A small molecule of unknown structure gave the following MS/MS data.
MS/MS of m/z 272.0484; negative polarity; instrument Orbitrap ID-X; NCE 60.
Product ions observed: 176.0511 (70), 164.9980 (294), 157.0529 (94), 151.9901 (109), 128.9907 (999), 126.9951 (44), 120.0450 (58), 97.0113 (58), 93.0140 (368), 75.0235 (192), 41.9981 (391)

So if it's [M-H]-, the molecule itself is 272.0484 + 1.0073 = 273.0557 Da.
Mass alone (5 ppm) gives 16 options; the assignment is C12H13ClFNO3, error -4.1 ppm, RDBE 6.
Diagnostic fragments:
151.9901 C7H3ClNO-, loss of C5H9FO2
128.9907 C6H3ClF-, loss of C6H9NO3
93.0140 C6H2F-, loss of C6H10ClNO3
75.0235 C6H3-, loss of C6H9ClFNO3
41.9981 CNO-, loss of C11H12ClFO2; cyanate
We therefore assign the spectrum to CC(C)C(NC(=O)c1cc(Cl)ccc1F)C(=O)O, a compound of formula C12H13ClFNO3.
